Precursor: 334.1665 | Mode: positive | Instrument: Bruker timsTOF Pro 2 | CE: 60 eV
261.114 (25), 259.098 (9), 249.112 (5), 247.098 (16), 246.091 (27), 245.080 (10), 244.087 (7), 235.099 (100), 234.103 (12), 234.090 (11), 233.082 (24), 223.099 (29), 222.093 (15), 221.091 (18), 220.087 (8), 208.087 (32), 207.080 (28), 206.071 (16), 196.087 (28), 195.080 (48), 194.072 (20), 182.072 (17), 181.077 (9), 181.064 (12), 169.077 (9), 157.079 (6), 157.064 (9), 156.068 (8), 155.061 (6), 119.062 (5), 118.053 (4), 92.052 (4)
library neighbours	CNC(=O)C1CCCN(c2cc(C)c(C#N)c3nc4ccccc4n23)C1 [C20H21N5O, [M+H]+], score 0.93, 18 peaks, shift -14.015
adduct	[M+H]+
formula	C19H19N5O
fragments	235.099 C14H11N4+; 223.099 C13H11N4+; 208.087 C13H10N3+
smiles	Cc1cc(N2CCCC(C(N)=O)C2)n2c(nc3ccccc32)c1C#N
